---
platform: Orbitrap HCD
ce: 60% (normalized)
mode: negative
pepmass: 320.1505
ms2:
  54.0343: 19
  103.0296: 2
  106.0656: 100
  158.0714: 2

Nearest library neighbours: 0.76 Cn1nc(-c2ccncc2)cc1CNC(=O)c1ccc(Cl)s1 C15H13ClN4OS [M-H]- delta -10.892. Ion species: [M-H]-. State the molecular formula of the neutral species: C18H19N5O. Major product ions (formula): 106.0656 C7H8N-. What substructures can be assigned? urea; benzene ring; pyridine; pyrazole. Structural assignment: c1(CNC(=O)Nc2ccccc2C)cc(-c2ccncc2)nn1C.
